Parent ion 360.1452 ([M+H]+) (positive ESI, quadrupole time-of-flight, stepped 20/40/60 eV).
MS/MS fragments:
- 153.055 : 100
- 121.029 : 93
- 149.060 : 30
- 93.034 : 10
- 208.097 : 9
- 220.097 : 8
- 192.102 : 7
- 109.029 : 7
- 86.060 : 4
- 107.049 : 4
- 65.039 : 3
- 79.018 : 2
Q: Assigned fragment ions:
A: 220.097 C12H14NO3+; 208.097 C11H14NO3+; 192.102 C11H14NO2+; 153.055 C8H9O3+; 149.060 C9H9O2+; 121.029 C7H5O2+; 109.029 C6H5O2+; 93.034 C6H5O+
Q: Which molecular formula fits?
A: C19H21NO6
Q: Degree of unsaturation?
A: 10
Q: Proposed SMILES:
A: c12ccccc1OC(C(=O)N(C)Cc1cc(C(=O)OC)c(C)o1)C(C)O2
